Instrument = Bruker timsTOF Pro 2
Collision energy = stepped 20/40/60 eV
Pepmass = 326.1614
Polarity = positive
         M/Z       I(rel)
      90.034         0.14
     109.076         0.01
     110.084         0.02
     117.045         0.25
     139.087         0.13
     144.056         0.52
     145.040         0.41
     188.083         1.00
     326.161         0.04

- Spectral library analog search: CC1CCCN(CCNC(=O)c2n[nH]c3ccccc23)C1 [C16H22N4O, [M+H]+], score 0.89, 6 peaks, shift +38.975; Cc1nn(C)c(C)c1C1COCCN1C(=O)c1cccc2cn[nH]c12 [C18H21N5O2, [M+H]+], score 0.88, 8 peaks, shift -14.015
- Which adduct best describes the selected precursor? [M+H]+
- Possible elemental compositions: C17H19N5O2 (+0.8 ppm), C9H20F5N5O2 (+1.3 ppm), C14H25F2NO3S (+5.5 ppm), C17H24FNO2S (+9.1 ppm); 30 CHNOPSFCl formulas within 10 ppm
- Elemental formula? C17H19N5O2
- Structure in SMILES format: Cc1n[nH]c(C)c1C1COCCN1C(=O)c1cccc2cn[nH]c12
